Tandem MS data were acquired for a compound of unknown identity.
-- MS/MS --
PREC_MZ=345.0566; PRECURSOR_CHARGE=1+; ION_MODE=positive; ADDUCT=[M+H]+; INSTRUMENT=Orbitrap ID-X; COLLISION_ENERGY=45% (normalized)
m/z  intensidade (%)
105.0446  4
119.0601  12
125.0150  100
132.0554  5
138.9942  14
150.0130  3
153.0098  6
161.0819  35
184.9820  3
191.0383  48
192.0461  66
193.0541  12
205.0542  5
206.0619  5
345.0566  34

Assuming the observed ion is [M+H]+, M is 345.0566 - 1.0073 = 344.0493 Da.
Of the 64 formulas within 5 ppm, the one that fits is C16H13ClN4OS (-1.6 ppm, RDBE 12).
My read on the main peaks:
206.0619 C9H10N4S+, loss of C7H4ClO
205.0542 C9H9N4S+, loss of C7H5ClO
193.0541 C8H9N4S+, loss of C8H5ClO
192.0461 C8H8N4S+, loss of C8H6ClO
191.0383 C8H7N4S+, loss of C8H7ClO
161.0819 C8H9N4+, loss of C8H5ClOS
153.0098 C8H6ClO+, loss of C8H8N4S
138.9942 C7H4ClO+, loss of C9H10N4S
125.0150 C7H6Cl+, loss of C9H8N4OS; chlorobenzyl
All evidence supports C16H13ClN4OS with the connectivity Clc1ccc(C(=O)CSc2nnc(-c3cccnc3)n2C)cc1.
